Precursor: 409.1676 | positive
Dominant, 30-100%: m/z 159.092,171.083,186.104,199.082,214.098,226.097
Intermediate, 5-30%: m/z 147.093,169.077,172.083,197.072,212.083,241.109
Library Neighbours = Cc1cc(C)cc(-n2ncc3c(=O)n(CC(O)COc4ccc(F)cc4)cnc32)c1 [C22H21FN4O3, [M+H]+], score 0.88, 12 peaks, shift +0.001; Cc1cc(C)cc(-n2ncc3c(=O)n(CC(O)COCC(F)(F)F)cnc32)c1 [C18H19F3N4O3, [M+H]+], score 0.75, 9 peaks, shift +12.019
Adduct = [M+H]+
Neutral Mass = 408.1598
Formula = C22H21FN4O3
Precursor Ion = C22H22FN4O3+
Fragments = 241.109 C13H13N4O+; 171.083 C9H12FO2+
Smiles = Cc1cc(C)cc(-n2ncc3c(=O)n(CC(O)COc4ccccc4F)cnc32)c1
Name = 1-(3,5-dimethylphenyl)-5-[3-(2-fluorophenoxy)-2-hydroxypropyl]-1H,4H,5H-pyrazolo[3,4-d]pyrimidin-4-one
Instrument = Bruker timsTOF Pro 2
Collision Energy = 60 eV
Ccs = 195.6
